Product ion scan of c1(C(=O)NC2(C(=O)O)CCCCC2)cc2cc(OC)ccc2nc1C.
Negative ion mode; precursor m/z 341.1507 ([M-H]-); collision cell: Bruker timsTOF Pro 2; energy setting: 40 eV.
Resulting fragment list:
Mass:
157.0533,172.0771,267.1148,159.0684,281.1297,282.1373,295.1440
RelativeIntensity:
1.000,0.676,0.658,0.189,0.184,0.055,0.022
Collision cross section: 191.3
